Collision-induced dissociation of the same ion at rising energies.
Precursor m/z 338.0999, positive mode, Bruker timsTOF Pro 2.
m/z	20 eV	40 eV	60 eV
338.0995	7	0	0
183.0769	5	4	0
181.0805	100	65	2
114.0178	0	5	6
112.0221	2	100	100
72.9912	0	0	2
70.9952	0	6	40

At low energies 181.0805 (C9H13N2S+) dominates the spectrum; 112.0221 (C5H6NS+) does so at high energies.
ADDUCT: [M+H]+
FRAGMENTS: 181.0805 C9H13N2S+; 112.0221 C5H6NS+
FORMULA: C15H19N3O2S2
SMILES: CCOC(=O)c1csc(C2CCCN2Cc2csc(C)n2)n1
NAME: ethyl 2-{1-[(2-methyl-1,3-thiazol-4-yl)methyl]pyrrolidin-2-yl}-1,3-thiazole-4-carboxylate
